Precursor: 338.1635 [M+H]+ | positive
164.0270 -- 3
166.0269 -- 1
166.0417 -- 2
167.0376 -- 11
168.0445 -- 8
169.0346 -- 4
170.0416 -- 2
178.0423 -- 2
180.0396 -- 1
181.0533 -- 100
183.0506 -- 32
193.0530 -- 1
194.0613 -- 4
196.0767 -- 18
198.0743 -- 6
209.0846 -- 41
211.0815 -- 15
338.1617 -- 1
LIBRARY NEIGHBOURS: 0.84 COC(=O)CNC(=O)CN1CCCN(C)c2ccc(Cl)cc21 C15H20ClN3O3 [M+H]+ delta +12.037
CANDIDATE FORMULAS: C13H25FN3O4P (-1.3 ppm), C17H24ClN3O2 (+1.5 ppm), C15H20F5N3 (-4.5 ppm); 38 CHNOPSFCl formulas within 10 ppm
FORMULA: C17H24ClN3O2
RDBE: 7
GROUPS: amide, aniline nitrogen, benzene ring, aryl chloride
SMILES: CN1CCCN(CC(=O)NC2CCOCC2)c2cc(Cl)ccc21
NAME: 2-(8-chloro-5-methyl-2,3,4,5-tetrahydro-1H-1,5-benzodiazepin-1-yl)-N-(oxan-4-yl)acetamide
INSTRUMENT: Bruker timsTOF Pro 2
COLLISION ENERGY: 40 eV
CCS: 184.3
